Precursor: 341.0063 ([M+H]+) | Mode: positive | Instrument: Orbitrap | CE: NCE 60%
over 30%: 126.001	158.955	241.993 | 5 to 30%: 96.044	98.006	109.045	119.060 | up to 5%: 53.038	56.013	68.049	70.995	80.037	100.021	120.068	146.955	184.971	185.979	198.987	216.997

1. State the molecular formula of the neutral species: C12H13BrN4OS
2. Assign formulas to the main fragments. 241.993 C8H9BrN3O+, 158.955 C4H4BrN2+, 126.001 C5H4NOS+, 98.006 C4H4NS+, 96.044 C5H6NO+
3. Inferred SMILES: Cc1ncsc1C(=O)N1CC(Cn2cc(Br)cn2)C1
